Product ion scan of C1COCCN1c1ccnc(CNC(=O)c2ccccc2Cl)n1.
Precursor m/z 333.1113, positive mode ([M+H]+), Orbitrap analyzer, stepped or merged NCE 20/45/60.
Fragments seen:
strong (>30%): 138.9943 333.1110
medium (5-30%): 86.0597 178.0976 315.1007
weak (<5%): 93.0444 124.0754
